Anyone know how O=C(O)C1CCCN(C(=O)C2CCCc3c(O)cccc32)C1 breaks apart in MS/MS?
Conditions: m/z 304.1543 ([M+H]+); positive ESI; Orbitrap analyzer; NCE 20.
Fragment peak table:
Big peaks [over 30%] at m/z 304.1545 [C17H22NO4+], 147.0800 [C10H11O+], 130.0858 [C6H12NO2+].
Mid-size peaks [5 to 30%] at m/z 112.0752 [C6H10NO+].
Small peaks [up to 5%] at m/z 286.1438 [C17H20NO3+], 84.0803 [C5H10N+].
